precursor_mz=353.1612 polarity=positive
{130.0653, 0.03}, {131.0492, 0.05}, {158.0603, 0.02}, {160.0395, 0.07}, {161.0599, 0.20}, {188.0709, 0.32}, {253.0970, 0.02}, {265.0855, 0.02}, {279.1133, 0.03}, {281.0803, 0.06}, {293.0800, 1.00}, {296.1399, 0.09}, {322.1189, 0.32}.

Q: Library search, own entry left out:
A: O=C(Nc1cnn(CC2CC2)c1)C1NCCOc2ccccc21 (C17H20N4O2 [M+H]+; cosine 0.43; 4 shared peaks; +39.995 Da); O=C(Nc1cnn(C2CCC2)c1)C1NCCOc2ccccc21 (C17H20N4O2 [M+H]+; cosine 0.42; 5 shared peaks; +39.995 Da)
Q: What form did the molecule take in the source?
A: [M+H]+
Q: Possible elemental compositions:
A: C13H25ClF4N2O2 (-0.4 ppm), C19H20N4O3 (+1.1 ppm), C16H21FN4O4 (-2.2 ppm); 30 CHNOPSFCl formulas within 5 ppm
Q: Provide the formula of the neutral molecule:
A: C19H20N4O3
Q: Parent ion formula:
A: C19H21N4O3+
Q: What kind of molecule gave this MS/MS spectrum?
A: Benzodiazepines
Q: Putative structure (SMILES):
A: CNC(=O)N1N=C(c2ccc(N)cc2)c2cc3c(cc2CC1C)OCO3
Q: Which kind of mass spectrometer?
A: Orbitrap ID-X
Q: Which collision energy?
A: 45% (normalized)
